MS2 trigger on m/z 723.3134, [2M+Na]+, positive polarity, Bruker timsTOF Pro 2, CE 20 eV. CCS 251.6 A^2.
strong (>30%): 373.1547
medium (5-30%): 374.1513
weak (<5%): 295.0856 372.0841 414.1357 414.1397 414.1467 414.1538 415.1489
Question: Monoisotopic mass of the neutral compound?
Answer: 350.1630
Question: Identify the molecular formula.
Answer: C21H22N2O3
Question: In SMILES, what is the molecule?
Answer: c1cccc2c1NC(=O)C(C)CN2C(=O)CC1CCOc2ccccc21
